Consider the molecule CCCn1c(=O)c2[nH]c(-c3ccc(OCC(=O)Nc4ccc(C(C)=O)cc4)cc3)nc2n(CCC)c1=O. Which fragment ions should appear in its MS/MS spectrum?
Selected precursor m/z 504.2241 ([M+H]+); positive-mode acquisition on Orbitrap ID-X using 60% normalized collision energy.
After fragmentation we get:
strong (>30%): 106.0650 [C7H8N+] 134.0600 [C8H8NO+] 201.0535 202.0615 [C10H8N3O2+] 214.0616 244.0598 245.0676
medium (5-30%): 162.0550 [C9H8NO2+] 176.0710 [C10H10NO2+] 186.0666 240.0412 295.1087
